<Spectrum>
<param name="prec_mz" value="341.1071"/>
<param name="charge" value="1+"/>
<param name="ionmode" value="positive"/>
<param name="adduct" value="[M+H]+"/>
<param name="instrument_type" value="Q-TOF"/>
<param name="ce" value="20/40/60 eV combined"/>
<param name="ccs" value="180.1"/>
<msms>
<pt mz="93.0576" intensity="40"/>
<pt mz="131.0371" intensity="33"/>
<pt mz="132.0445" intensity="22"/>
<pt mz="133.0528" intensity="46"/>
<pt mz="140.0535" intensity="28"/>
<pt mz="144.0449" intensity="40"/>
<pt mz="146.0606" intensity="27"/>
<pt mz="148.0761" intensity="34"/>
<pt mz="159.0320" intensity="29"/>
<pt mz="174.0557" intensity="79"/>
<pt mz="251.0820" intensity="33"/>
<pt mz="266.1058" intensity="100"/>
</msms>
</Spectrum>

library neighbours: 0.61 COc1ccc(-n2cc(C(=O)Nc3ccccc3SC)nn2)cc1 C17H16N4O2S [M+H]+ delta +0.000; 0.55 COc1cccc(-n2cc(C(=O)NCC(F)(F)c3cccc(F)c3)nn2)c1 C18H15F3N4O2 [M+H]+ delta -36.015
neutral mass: 340.0994
candidate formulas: C10H16N10S2 (-0.8 ppm), C17H16N4O2S (+1.3 ppm), C16H21ClN2O2S (-4.1 ppm), C14H17ClF4N2O (+9.6 ppm); 88 CHNOPSFCl formulas within 10 ppm
formula: C17H16N4O2S
groups: amide; methoxy; thioether; benzene ring
smiles: COc1ccc(-n2cc(C(=O)Nc3cccc(SC)c3)nn2)cc1
